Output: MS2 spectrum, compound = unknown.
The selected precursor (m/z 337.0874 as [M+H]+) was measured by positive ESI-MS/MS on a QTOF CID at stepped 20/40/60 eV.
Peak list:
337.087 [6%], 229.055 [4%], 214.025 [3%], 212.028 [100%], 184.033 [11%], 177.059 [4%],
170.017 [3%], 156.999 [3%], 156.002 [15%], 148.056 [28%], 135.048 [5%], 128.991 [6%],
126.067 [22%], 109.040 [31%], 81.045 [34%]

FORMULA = C15H14ClFN4O2
NAME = N-[1-(4-chloro-3-fluorophenyl)-5-oxopyrrolidin-3-yl]-2-(1H-pyrazol-5-yl)acetamide
SMILES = c1cn[nH]c1CC(=O)NC1CC(=O)N(c2ccc(Cl)c(F)c2)C1
